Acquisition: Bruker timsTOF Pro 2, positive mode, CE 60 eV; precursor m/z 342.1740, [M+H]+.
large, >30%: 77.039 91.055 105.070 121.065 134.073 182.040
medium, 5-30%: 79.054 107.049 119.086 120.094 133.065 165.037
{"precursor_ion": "C17H28NO4S+", "diagnostic_ions": "91.055 = benzyl/tropylium; 77.039 = phenyl", "formula": "C17H27NO4S", "groups": "sulfonamide, benzene ring, morpholine", "smiles": "CCCOc1cc(C)c(C(C)C)cc1S(=O)(=O)N1CCOCC1"}
